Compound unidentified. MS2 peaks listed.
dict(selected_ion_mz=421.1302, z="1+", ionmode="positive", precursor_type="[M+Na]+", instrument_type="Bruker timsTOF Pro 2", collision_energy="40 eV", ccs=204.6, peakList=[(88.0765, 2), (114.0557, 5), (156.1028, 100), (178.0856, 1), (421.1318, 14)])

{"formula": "C20H22N4O3S", "smiles": "O=C(CCCSc1nnc(-c2ccco2)n1-c1ccccc1)N1CCOCC1"}
